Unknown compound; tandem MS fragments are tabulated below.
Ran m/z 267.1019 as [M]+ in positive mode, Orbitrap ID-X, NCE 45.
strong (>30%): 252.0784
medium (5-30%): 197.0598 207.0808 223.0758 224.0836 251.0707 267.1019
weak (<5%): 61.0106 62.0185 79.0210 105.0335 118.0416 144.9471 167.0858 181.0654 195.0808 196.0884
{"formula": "C17H15O3+", "name": "Dracorhodin", "smiles": "COc1c(C)c(O)cc2[o+]c(-c3ccccc3)ccc12", "reported_from": "Calamus draco"}
